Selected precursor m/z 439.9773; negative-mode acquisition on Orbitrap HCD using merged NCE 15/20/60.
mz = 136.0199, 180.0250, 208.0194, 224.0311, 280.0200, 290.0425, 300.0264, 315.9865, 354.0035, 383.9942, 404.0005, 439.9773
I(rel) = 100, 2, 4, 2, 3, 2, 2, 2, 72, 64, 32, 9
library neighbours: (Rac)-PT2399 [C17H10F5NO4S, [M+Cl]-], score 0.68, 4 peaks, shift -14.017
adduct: [M+Cl]-
neutral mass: 405.0094
formula: C16H8F5NO4S
fragments: 404.0005 C16H7F5NO4S-, 383.9942 C16H6F4NO4S-, 136.0199 C7H3FNO-
smiles: N#Cc1cc(F)cc(Oc2ccc3c(c2C(F)F)C(O)C(F)(F)S3(=O)=O)c1
name: HIF-2alpha-IN-1
